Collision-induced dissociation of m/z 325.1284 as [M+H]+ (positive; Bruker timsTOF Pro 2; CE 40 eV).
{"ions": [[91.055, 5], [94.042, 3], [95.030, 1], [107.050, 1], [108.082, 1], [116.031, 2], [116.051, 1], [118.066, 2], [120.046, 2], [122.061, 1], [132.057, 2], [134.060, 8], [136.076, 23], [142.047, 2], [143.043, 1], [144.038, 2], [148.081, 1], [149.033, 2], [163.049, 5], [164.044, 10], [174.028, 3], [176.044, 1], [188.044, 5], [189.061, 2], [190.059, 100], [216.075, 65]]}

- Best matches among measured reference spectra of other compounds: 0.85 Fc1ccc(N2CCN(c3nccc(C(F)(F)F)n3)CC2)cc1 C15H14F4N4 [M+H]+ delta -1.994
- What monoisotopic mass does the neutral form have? 324.1198
- Deduce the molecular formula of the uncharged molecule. C15H15F3N4O
- What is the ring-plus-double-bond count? 9
- Give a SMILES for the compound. Oc1cccc(N2CCN(c3ccc(C(F)(F)F)nn3)CC2)c1
